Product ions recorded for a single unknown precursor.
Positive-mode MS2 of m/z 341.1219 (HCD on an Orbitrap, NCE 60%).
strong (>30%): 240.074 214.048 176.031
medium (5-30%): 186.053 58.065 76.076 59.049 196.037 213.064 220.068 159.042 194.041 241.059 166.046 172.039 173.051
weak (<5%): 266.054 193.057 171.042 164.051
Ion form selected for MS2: [M+H]+
Formula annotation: C15H15F3N4O2
functional_groups: alcohol, urea, benzene ring, trifluoromethyl
What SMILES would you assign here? CC(CO)NC(=O)Nc1cnc(-c2cccc(C(F)(F)F)c2)cn1
